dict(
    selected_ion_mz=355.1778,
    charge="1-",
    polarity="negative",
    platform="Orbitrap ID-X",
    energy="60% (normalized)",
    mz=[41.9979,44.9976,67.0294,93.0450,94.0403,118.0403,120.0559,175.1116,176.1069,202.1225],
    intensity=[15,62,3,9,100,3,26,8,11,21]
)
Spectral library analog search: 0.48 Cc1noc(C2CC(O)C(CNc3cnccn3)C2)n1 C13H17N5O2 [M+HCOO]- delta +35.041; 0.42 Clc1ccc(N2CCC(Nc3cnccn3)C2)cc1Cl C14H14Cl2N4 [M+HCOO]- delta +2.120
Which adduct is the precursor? [M+HCOO]-
Molecular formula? C18H22N4O
Neutral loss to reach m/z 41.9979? C18H23N3O2
SMILES: CC(C)(C)c1ccc(C(=O)N2CC(Nc3ccncn3)C2)cc1
What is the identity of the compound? N-[1-(4-tert-butylbenzoyl)azetidin-3-yl]pyrimidin-4-amine
